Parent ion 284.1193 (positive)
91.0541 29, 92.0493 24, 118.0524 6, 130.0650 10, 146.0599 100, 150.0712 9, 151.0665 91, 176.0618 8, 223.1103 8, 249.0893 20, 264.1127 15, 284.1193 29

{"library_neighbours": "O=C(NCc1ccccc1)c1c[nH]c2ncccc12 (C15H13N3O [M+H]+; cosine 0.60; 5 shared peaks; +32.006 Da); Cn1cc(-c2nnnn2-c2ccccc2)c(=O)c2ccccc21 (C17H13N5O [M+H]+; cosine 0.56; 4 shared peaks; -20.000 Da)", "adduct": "[M+H]+", "formula": "C16H14FN3O", "fragments": "264.1127 C16H14N3O+; 249.0893 C15H11N3O+; 223.1103 C14H13N3+; 176.0618 C9H7FN3+; 151.0665 C8H8FN2+; 91.0541 C7H7+", "class": "Benzodiazines", "groups": "aniline nitrogen, benzene ring, pyrimidine", "smiles": "Cc1ccccc1-n1c(CF)nc2ccc(N)cc2c1=O", "name": "afloqualone", "instrument": "Orbitrap ID-X", "collision_energy": "45% (normalized)"}
